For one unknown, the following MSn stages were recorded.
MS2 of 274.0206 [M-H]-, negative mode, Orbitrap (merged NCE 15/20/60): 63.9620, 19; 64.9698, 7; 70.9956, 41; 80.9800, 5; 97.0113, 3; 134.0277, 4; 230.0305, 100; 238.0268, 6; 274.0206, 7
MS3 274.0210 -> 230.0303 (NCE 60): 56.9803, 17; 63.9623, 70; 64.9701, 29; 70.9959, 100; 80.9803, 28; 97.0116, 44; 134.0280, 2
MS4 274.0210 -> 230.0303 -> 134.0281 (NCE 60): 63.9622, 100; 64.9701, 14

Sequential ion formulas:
C10H12NO4S2- -(CO2)-> C9H12NO2S2- -(C5H4S)-> C4H8NO2S-
Molecular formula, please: C10H13NO4S2. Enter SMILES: Cc1cc(S(=O)(=O)N2CCCC2)sc1C(=O)O.
